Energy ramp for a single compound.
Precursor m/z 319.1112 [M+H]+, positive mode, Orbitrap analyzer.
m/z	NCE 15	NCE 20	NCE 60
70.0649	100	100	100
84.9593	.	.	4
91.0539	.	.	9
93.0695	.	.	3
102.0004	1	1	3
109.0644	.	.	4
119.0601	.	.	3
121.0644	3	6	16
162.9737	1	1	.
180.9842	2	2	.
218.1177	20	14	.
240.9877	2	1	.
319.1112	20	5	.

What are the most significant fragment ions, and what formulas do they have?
218.1177 C13H16NO2+, 121.0644 C8H9O+, 70.0649 C4H8N+
Which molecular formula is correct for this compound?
C16H18N2O3S
SMILES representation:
COc1ccccc1CC(=O)N1CCC(Oc2nccs2)C1
